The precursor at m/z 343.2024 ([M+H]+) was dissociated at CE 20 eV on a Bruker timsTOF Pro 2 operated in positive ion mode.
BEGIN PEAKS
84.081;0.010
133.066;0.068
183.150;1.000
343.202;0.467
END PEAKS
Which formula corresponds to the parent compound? C20H26N2O3. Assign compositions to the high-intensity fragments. 183.150 C10H19N2O+, 133.066 C9H9O+. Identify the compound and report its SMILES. O=C(C1CCc2cccc(O)c21)N1CCC(N2CCCCC2=O)CC1. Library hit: 1'-(7-hydroxy-2,3-dihydro-1H-indene-1-carbonyl)-[1,4'-bipiperidin]-2-one.
